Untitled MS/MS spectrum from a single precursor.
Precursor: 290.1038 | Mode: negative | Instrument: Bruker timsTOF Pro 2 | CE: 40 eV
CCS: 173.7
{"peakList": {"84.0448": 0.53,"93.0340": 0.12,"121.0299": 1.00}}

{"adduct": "[M-H]-", "precursor_ion": "C15H16NO5-", "formula": "C15H17NO5", "rdbe": "8", "groups": "carboxylic acid; amide; benzene ring", "smiles": "O=C(O)C1(C(=O)NCCc2ccc3c(c2)OCCO3)CC1", "name": "1-{[2-(2,3-dihydro-1,4-benzodioxin-6-yl)ethyl]carbamoyl}cyclopropane-1-carboxylic acid"}
